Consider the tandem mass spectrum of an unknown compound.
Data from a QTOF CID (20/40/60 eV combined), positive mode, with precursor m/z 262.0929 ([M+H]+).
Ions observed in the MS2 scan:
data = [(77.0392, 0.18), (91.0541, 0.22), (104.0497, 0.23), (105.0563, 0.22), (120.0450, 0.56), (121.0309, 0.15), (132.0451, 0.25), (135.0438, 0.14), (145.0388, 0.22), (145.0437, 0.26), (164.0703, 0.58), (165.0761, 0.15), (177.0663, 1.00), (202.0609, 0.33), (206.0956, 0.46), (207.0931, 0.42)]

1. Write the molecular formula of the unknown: C11H11N5O3
2. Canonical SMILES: c1cc(C(=O)OC)ccc1NC(=O)Cn1cnnn1
